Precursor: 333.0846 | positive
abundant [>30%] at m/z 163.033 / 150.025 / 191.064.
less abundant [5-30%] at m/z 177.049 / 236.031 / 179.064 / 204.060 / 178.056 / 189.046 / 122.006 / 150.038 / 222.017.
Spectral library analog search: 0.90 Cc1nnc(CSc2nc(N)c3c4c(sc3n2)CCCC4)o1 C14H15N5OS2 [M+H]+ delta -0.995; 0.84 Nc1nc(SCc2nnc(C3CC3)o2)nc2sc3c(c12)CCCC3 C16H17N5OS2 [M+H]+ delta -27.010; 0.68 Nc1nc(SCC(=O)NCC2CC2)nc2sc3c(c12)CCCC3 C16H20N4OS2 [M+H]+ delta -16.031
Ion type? [M+H]+
Q: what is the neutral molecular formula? C15H16N4OS2
Structure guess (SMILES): Cc1cc(CSc2nc(N)c3c4c(sc3n2)CCCC4)no1
Which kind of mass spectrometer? Bruker timsTOF Pro 2
Collision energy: 60 eV
Collision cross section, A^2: 174.4
